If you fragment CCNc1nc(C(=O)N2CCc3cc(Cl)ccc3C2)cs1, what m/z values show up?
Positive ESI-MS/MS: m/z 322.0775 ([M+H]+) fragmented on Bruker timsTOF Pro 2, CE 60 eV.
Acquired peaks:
DOMINANT (>30%): 83.991 [C3H2NS+]	127.033 [C5H7N2S+]	155.028 [C6H7N2OS+] | INTERMEDIATE (5-30%): 67.030	71.991	93.045	115.055 [C9H7+]	116.063 [C9H8+] | MINOR (<5%): 83.061	88.022	99.001 [C3H3N2S+]	130.065 [C9H8N+]	173.036
CCS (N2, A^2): 178.2
